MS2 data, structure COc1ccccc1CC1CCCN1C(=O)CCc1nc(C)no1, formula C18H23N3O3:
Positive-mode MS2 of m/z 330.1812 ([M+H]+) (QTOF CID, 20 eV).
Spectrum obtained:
121.065 <17> = C8H9O+, 139.051 <57> = C6H7N2O2+, 156.077 <3> = C6H10N3O2+, 175.112 <7> = C12H15O+, 192.139 <38> = C12H18NO+,
222.124 <4> = C11H16N3O2+, 330.182 <100> = C18H24N3O3+
Ion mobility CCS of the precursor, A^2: 176.2
